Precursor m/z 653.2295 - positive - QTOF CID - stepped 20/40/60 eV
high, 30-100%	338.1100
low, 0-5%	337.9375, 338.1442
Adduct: [2M+Na]+
Formula: C14H16F3N3O2
Precursor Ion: C28H32F6N6NaO4+
